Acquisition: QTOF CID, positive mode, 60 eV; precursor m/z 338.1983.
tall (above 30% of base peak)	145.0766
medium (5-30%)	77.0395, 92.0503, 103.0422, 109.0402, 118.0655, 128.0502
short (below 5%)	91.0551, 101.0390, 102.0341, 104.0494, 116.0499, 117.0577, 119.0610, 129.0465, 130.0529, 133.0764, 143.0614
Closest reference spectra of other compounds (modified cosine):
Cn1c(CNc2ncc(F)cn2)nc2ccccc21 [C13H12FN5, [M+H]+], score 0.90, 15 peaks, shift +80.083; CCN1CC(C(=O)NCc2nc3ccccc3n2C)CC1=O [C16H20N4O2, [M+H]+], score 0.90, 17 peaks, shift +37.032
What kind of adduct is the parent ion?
[M+H]+
Formula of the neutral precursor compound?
C19H23N5O
Ring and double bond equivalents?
11
Structure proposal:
Cc1cc(C(=O)NCc2nc3ccccc3n2C)nn1C(C)C1CC1
